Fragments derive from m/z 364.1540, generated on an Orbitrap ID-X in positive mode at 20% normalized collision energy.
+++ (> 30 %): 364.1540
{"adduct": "[M+H]+", "formula": "C22H21NO4", "rdbe": "13"}
